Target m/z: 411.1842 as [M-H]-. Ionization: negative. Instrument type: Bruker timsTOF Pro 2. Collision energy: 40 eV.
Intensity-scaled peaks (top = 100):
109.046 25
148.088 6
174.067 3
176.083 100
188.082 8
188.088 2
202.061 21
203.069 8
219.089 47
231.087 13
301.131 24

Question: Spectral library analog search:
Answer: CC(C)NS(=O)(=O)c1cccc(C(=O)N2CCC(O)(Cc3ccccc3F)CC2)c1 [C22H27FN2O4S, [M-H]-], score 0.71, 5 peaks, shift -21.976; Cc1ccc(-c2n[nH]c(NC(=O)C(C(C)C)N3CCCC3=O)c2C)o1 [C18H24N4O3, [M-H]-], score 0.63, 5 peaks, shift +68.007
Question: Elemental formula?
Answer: C22H25FN4O3
Question: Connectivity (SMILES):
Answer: Cc1nc2cc(=O)[nH]n2c(C)c1CC(=O)N1CCC(O)(Cc2ccc(F)cc2)CC1
